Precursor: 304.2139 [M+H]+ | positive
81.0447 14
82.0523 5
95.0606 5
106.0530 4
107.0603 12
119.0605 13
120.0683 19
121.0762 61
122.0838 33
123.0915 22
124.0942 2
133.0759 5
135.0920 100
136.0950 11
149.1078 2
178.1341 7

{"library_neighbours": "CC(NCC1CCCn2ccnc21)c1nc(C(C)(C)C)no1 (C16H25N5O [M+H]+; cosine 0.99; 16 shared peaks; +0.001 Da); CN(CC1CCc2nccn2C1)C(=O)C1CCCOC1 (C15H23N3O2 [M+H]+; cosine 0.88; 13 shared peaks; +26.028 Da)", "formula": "C16H25N5O", "precursor_ion": "C16H26N5O+", "groups": "secondary amine; imidazole", "smiles": "n1c(CCCC)noc1C(C)NCC1CCCn2ccnc21", "instrument": "Bruker timsTOF Pro 2", "collision_energy": "60 eV", "ccs": "173.8"}
